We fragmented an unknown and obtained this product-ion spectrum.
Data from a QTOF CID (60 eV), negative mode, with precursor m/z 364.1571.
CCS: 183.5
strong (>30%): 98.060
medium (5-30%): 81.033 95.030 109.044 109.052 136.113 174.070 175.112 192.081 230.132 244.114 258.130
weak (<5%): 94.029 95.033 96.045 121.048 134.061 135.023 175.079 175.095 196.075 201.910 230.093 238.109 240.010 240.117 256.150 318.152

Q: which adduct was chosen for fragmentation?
[M+HCOO]-
Which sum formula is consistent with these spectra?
C18H22FNO3
Which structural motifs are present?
lactone; amide; benzene ring; aryl fluoride
What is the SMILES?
CC(C)(c1ccc(F)cc1)C1(NC(=O)CC2COC(=O)C2)CC1
